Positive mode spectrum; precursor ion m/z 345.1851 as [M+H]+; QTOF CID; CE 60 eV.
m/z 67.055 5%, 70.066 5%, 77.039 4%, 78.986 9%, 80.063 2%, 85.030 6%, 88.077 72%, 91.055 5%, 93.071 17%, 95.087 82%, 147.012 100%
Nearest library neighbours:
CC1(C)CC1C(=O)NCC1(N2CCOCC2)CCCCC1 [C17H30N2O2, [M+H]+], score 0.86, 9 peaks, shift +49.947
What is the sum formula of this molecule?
C16H28N2O4S
What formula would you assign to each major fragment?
147.012 C5H7O3S+; 95.087 C7H11+; 93.071 C7H9+; 91.055 C7H7+; 88.077 C4H10NO+; 78.986 CH3O2S+; 70.066 C4H8N+; 67.055 C5H7+
Neutral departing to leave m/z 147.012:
C11H22N2O
What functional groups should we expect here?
amide; sulfone; tertiary amine; morpholine
What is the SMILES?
CS(=O)(=O)C1(C(=O)NCC2(N3CCOCC3)CCCCC2)CC1
